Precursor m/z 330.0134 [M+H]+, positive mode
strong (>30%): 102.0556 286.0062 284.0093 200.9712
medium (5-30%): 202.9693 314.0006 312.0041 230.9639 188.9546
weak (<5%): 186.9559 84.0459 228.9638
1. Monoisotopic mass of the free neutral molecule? 329.0063
2. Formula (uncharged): C13H13BrFNO3
3. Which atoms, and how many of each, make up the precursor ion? C13H14BrFNO3+
4. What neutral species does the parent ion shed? CH2O2 (formic acid (or H2O + CO)) to 284.0093
5. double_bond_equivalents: 7
6. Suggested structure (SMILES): O=C(CCc1ccc(Br)cc1F)NC1(C(=O)O)CC1
7. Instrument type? Bruker timsTOF Pro 2
8. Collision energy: 20 eV
9. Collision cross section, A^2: 161.0
